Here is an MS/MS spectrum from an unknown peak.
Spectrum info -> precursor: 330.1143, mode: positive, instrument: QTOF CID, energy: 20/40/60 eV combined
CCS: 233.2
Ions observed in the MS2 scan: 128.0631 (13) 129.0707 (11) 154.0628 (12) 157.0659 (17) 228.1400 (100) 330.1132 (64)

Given [M+Na]+, one obtains M = 330.1143 - 22.9892 = 307.1251 Da.
10 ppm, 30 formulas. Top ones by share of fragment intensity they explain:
C16H21NO3S +2.8 ppm, 100%
C12H20F2N3O2P -3.4 ppm, 100%
C10H22N5O2PS +6.2 ppm, 100%
C11H19F2N5OS -9.0 ppm, 100%
C7H20F2N5O4P +9.7 ppm, 93%
Equal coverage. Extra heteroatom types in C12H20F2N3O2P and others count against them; C16H21NO3S stands (+2.8 ppm, RDBE 7).
Going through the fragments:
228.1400 C15H18NO+, loss of CH3NaO2S
154.0628 C9H9NNa+, loss of C7H12O3S
Give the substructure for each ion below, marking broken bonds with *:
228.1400 *CC(C)N(C)C(=O)c1ccc2c(c1)CCC=C2
The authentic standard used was N-(1-methanesulfonylpropan-2-yl)-N-methyl-7,8-dihydronaphthalene-2-carboxamide, C16H21NO3S, SMILES CC(CS(C)(=O)=O)N(C)C(=O)c1ccc2c(c1)CCC=C2.
